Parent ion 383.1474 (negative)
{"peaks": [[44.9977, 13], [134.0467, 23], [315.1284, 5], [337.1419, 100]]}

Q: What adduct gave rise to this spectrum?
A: [M+HCOO]-
Q: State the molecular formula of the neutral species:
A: C17H18N6O2
Q: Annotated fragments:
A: 337.1419 C17H17N6O2-; 134.0467 C5H4N5-
Q: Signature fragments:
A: 134.0467 = deprotonated adenine
Q: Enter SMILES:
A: Nc1ncnc2c1ncn2CCC(=O)NC1COc2ccccc2C1
Q: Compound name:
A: 3-(6-amino-9H-purin-9-yl)-N-(3,4-dihydro-2H-1-benzopyran-3-yl)propanamide
Q: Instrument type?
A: Orbitrap ID-X
Q: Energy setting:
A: NCE 15
